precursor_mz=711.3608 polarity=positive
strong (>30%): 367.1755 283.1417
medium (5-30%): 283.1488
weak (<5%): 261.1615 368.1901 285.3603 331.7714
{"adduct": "[2M+Na]+", "formula": "C18H24N4O3", "precursor_ion": "C36H48N8NaO6+", "smiles": "Cc1ccc(C)c(OCC(=O)N2CCN(C)C(c3nc(C)no3)C2)c1", "instrument": "Bruker timsTOF Pro 2", "collision_energy": "40 eV", "ccs": "265.3"}
